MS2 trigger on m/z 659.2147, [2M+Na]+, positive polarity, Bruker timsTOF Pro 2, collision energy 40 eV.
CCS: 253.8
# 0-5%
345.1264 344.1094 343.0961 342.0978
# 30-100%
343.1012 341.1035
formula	C17H19ClN2O2
